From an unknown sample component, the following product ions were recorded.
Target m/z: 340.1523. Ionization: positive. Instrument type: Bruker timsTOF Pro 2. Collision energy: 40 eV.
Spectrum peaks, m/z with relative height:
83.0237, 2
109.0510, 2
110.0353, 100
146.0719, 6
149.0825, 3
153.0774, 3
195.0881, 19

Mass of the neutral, [M+H]+ basis: 340.1523 - 1.0073 = 339.1450 Da
formula_candidates=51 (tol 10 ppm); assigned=C16H17N7O2; error=+1.9 ppm; rdbe=12
How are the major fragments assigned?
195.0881 C8H11N4O2+, loss of C8H7N3
153.0774 C6H9N4O+, loss of C10H9N3O
149.0825 C7H9N4+, loss of C9H9N3O2
146.0719 C8H8N3+, loss of C8H10N4O2
110.0353 C4H4N3O+, loss of C12H14N4O
Assign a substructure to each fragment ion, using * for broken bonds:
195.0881 *C1COCCN1C(=O)c1ncn(C)n1
146.0719 *c1ncnn1-c1ccccc1
110.0353 *C(=O)c1ncn(C)n1
Everything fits Cn1cnc(C(=O)N2CCOCC2c2ncnn2-c2ccccc2)n1, a C16H17N7O2 molecule.
